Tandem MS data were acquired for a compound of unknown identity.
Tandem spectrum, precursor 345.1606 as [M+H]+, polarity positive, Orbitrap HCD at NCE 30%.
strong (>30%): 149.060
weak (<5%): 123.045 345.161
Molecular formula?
C19H21FN2O3
Canonical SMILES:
Fc1ccc(OCC2CCN(Cc3ccc4c(c3)OCCO4)C2)nc1
Name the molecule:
2-({1-[(2,3-dihydro-1,4-benzodioxin-6-yl)methyl]pyrrolidin-3-yl}methoxy)-5-fluoropyridine
